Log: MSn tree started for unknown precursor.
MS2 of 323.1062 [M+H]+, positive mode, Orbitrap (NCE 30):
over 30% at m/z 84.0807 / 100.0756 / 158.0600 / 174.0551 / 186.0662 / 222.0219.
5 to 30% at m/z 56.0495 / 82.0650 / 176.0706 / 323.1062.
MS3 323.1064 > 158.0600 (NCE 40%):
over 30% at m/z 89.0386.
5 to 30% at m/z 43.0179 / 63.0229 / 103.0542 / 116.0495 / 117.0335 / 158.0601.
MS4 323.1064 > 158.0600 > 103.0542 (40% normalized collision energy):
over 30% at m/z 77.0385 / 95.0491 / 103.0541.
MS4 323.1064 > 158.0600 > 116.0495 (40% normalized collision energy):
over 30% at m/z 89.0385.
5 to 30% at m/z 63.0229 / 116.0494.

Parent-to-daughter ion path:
C15H19N2O4S+ -(C5H11NO3S)-> C10H8NO+ -(C2HNO)-> C8H7+
C15H19N2O4S+ -(C5H11NO3S)-> C10H8NO+ -(C2H2O)-> C8H6N+
Formula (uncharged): C15H18N2O4S. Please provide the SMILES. Cc1nc(-c2ccc(S(=O)(=O)N3CCC(CO)C3)cc2)co1.
